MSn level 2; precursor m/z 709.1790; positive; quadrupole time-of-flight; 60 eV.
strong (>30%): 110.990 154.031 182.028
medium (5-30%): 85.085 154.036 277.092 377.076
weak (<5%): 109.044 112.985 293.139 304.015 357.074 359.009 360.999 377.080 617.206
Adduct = [2M+H]+
Formula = C16H16F2N2O3S
Fragments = 110.990 C5H3OS+, 109.044 C7H6F+
Rdbe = 9
Smiles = CN(CC(=O)NCc1cccc(OC(F)F)c1)C(=O)c1cccs1
Name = N-{[3-(difluoromethoxy)phenyl]methyl}-2-[N-methyl-1-(thiophen-2-yl)formamido]acetamide
